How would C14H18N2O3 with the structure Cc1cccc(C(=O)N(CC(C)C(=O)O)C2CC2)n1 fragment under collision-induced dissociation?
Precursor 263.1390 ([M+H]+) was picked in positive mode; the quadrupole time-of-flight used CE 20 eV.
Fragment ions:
strong (>30%): 92.050 [C6H6N+] 120.045 [C7H6NO+] 126.092 [C7H12NO+] 159.092 [C10H11N2+] 263.140 [C14H19N2O3+]
medium (5-30%): 70.065 [C4H8N+] 98.097 [C6H12N+] 138.056 [C7H8NO2+] 150.092 189.103 [C11H13N2O+] 205.098 [C11H13N2O2+] 235.144 [C13H19N2O2+] 245.129 [C14H17N2O2+]
weak (<5%): 69.034 [C4H5O+] 71.049 [C4H7O+] 108.081 [C7H10N+] 149.072 [C8H9N2O+] 177.102 [C10H13N2O+]
Ion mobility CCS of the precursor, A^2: 155.9
